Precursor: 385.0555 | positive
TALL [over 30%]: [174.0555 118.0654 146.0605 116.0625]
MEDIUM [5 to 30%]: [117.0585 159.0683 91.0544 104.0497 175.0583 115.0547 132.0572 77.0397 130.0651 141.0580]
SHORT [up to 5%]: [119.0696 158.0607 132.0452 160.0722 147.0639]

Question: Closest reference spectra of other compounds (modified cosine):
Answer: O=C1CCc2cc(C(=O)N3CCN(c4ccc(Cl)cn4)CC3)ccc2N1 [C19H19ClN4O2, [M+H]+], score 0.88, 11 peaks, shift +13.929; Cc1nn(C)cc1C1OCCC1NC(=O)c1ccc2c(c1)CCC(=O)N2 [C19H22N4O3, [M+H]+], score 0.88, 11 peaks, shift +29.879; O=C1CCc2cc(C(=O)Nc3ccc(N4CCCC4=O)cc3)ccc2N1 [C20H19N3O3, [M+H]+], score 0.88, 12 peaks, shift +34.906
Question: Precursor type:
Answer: [M+H]+
Question: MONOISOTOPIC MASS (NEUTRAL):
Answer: 384.0473
Question: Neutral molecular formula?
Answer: C19H17BrN2O2
Question: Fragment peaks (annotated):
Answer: 174.0555 C10H8NO2+; 146.0605 C9H8NO+; 118.0654 C8H8N+; 117.0585 C8H7N+; 116.0625 C9H8+
Question: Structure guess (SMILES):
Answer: c1cc(C(=O)N2CCc3c(Br)cccc3C2)cc2c1NC(=O)CC2
Question: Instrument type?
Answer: Bruker timsTOF Pro 2
Question: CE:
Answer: 60 eV
Question: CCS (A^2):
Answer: 187.3
